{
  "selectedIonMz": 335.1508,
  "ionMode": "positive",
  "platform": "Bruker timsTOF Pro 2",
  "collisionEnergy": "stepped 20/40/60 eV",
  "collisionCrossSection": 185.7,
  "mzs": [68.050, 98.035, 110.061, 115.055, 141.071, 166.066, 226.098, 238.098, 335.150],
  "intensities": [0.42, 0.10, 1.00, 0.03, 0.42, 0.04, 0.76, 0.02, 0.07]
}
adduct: [M+H]+
candidate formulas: C12H18N10S (-0.4 ppm), C19H18N4O2 (+1.6 ppm), C19H26OS2 (+3.0 ppm), C15H26O6S (-4.4 ppm), C10H21F3N4O5 (-8.6 ppm); 57 CHNOPSFCl formulas within 10 ppm
formula: C19H18N4O2
precursor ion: C19H19N4O2+
smiles: Cc1noc(C)c1CNc1nnc(Cc2ccc3ccccc3c2)o1
